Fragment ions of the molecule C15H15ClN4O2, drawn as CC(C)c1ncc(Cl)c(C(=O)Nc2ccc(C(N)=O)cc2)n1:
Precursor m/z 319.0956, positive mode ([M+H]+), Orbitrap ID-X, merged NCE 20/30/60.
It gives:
mz <- c(319.0957, 302.0692, 301.0851, 201.0425, 180.9842, 163.0501, 157.0526, 155.0369, 146.0236, 120.0443, 119.0602, 112.9900, 103.0177, 85.9790)
ab <- c(666, 216, 492, 513, 250, 221, 305, 849, 339, 131, 137, 1000, 141, 309)
